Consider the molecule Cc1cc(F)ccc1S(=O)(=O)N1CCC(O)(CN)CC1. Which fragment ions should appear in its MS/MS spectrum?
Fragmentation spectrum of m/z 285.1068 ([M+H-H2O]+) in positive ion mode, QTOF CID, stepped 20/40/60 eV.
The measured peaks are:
  mz[68.050]=6 <C4H6N+>
  mz[70.065]=20 <C4H8N+>
  mz[80.050]=9 <C5H6N+>
  mz[81.057]=3 <C5H7N+>
  mz[82.065]=23 <C5H8N+>
  mz[83.029]=19
  mz[83.073]=7 <C5H9N+>
  mz[84.081]=2 <C5H10N+>
  mz[94.066]=11 <C6H8N+>
  mz[95.073]=16 <C6H9N+>
  mz[96.081]=23 <C6H10N+>
  mz[97.077]=11 <C5H9N2+>
  mz[109.045]=97 <C7H6F+>
  mz[111.092]=3 <C6H11N2+>
  mz[112.100]=17 <C6H12N2+>
  mz[137.052]=2
  mz[173.007]=20 <C7H6FO2S+>
  mz[268.081]=100 <C13H15FNO2S+>
  mz[270.078]=8
  mz[285.108]=43 <C13H18FN2O2S+>
